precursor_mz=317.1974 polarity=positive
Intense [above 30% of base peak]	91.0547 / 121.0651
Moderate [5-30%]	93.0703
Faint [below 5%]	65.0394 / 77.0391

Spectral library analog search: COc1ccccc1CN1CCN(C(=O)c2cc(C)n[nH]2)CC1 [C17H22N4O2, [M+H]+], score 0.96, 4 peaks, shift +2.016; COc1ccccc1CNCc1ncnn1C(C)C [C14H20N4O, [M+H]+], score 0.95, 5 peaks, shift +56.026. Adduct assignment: [M+H]+. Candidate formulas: C17H24N4O2 (+0.6 ppm), C14H25FN4O3 (-3.0 ppm), C16H28O6 (+4.9 ppm), C16H29ClN2O2 (-5.2 ppm), C11H26F2N4O4 (-6.6 ppm); 19 CHNOPSFCl formulas within 10 ppm. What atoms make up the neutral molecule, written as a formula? C17H24N4O2. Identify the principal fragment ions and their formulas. 121.0651 C8H9O+; 93.0703 C7H9+; 91.0547 C7H7+. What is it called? 5-{1-[(2-methoxyphenyl)methyl]piperidin-3-yl}-N,N-dimethyl-1,2,4-oxadiazol-3-amine. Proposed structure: COc1ccccc1CN1CCCC(c2nc(N(C)C)no2)C1. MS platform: Bruker timsTOF Pro 2. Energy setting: 40 eV. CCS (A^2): 180.6.
